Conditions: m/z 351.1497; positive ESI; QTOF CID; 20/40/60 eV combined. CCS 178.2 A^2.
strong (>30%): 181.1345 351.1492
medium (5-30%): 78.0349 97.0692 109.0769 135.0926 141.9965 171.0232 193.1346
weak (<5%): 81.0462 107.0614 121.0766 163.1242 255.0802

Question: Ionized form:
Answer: [M+H]+
Question: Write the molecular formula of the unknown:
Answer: C16H22N4O3S
Question: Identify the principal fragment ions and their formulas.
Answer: 193.1346 C11H17N2O+, 181.1345 C10H17N2O+, 141.9965 C5H4NO2S+, 135.0926 C8H11N2+, 121.0766 C7H9N2+, 109.0769 C6H9N2+, 81.0462 C4H5N2+, 78.0349 C5H4N+
Question: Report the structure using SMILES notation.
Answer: CCn1nccc1C1OCCCC1CNS(=O)(=O)c1cccnc1
